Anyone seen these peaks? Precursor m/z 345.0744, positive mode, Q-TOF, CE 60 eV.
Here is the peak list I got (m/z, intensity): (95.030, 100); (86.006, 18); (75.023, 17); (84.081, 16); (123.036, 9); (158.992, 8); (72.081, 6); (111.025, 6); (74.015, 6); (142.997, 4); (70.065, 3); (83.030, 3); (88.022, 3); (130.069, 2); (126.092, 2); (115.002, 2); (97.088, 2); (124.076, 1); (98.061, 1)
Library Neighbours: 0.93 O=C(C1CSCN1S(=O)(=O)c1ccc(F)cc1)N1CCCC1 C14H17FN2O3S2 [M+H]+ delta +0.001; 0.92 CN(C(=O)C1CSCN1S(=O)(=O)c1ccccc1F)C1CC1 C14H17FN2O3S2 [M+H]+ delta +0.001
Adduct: [M+H]+
Formula: C14H17FN2O3S2
Diagnostic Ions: 70.065 = pyrrolinium (proline/pyrrolidine immonium)
Smiles: c1(F)ccccc1S(=O)(=O)N1CSCC1C(=O)N1CCCC1
